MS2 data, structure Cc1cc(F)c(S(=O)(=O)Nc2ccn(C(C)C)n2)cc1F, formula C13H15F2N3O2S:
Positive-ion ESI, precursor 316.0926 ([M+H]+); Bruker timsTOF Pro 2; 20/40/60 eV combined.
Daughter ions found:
m/z 82.041, Int. 15; m/z 83.049, Int. 20; m/z 110.072, Int. 2; m/z 124.088, Int. 3; m/z 125.096, Int. 3; m/z 127.037, Int. 5 [C7H5F2+]; m/z 175.003, Int. 13 [C7H5F2OS+]; m/z 181.058, Int. 15;
m/z 193.014, Int. 6 [C7H7F2O2S+]; m/z 208.069, Int. 18; m/z 274.047, Int. 88 [C10H10F2N3O2S+]; m/z 316.093, Int. 100 [C13H16F2N3O2S+]
